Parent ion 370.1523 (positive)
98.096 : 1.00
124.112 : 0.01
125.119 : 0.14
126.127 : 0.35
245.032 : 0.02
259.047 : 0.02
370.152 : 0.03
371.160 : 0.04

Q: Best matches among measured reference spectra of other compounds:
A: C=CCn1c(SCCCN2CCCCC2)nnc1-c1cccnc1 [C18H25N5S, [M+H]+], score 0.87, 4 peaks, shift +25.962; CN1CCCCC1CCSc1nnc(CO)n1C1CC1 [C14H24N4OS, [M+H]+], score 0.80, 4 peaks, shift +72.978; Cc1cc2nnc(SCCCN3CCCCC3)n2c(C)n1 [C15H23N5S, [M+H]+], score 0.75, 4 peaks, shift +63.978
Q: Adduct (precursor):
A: [M]+
Q: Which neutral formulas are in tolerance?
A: C18H24F2N2O2S (+0.5 ppm), C17H26ClF3O3 (+1.6 ppm), C21H26N2S2 (-2.4 ppm), C13H24F6N2OS (+4.0 ppm); 41 CHNOPSFCl formulas within 5 ppm
Q: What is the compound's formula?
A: C21H26N2S2
Q: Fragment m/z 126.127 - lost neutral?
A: C13H10NS2
Q: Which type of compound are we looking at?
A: Organoheterocyclic compounds > Benzothiazines > Phenothiazines
Q: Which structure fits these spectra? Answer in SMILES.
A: CSc1ccc2c(c1)N(CCC1CCCCN1C)c1ccccc1S2
Q: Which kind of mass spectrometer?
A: Orbitrap ID-X
Q: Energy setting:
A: NCE 20
